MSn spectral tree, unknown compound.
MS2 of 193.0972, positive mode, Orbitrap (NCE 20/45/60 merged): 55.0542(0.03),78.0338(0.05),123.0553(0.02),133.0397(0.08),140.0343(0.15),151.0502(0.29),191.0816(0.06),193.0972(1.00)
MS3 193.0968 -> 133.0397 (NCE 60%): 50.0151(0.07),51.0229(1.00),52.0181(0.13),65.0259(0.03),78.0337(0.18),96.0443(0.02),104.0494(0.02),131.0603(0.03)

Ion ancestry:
C10H13N2O2+ -(C3H8O)-> C7H5N2O+
Q: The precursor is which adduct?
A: [M+H]+
Q: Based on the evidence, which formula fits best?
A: C10H12N2O2
Q: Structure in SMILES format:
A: C1CCN(c2ccc(C(=O)O)cn2)C1
